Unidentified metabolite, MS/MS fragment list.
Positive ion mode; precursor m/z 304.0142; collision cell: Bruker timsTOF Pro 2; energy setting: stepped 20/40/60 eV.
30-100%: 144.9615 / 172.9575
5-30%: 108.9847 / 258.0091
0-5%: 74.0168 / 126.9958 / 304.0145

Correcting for [M+H]+, the parent compound comes out at 304.0142 - 1.0073 = 303.0069 Da.
Within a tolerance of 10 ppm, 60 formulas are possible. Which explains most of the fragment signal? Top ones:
C12H11Cl2NO4 +1.4 ppm, 100%
C8H6FN5O5S -1.5 ppm, 100%
C11H11ClNO5P +1.9 ppm, 100%
C9H10N3O5PS -3.2 ppm, 100%
Fragment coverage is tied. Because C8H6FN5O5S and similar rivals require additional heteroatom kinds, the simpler C12H11Cl2NO4 is chosen (+1.4 ppm; RDBE 7).
So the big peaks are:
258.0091 C11H10Cl2NO2+, loss of formic acid (or H2O + CO) (CH2O2)
172.9575 C7H3Cl2O+, loss of C5H9NO3
144.9615 C6H3Cl2+, loss of C6H9NO4
108.9847 C6H2Cl+, loss of C6H10ClNO4
The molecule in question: 4-(2,5-dichlorobenzoyl)morpholine-3-carboxylic acid (C12H11Cl2NO4), SMILES O=C(O)C1COCCN1C(=O)c1cc(Cl)ccc1Cl.
The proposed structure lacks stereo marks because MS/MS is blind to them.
